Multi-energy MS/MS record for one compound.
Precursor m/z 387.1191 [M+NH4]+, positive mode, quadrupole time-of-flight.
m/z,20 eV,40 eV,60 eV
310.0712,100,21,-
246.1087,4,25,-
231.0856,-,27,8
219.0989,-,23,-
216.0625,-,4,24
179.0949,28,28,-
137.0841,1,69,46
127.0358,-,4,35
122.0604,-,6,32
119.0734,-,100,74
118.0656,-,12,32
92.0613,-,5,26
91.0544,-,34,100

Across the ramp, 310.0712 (C15H14F2NO2S+) is the base peak at the low end and 91.0544 (C7H7+) at the high end.
Fragmentation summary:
310.0712 C15H14F2NO2S+; 127.0358 C7H5F2+; 119.0734 C8H9N+; 118.0656 C8H8N+; 91.0544 C7H7+
From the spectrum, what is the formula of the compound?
C17H17F2NO4S
Give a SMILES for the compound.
c1cc(C)c(NS(=O)(=O)c2cc(C)c(F)cc2F)cc1COC(C)=O
